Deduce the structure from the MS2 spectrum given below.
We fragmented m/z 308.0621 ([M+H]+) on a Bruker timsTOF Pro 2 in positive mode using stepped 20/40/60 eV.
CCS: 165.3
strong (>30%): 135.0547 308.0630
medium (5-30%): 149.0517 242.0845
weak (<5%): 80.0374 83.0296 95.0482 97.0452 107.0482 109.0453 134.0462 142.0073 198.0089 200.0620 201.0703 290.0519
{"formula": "C12H10FN5O2S", "smiles": "c1ccnc2nc(NS(=O)(=O)c3ccc(C)c(F)c3)nn12"}
